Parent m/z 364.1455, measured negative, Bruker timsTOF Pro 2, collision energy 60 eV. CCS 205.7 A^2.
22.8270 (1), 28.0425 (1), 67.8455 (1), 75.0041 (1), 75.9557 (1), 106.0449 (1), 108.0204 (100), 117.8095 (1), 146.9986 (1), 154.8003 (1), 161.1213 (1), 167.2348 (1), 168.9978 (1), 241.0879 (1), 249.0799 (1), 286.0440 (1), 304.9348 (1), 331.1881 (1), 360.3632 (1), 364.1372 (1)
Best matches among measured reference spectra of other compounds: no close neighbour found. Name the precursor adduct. [M-H]-. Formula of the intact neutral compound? C16H23N5O3S. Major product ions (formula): 108.0204 C4H2N3O-. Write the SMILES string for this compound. CS(=O)(=O)CCn1ccc(NC(=O)c2cc(C3CCCCC3)n[nH]2)n1.
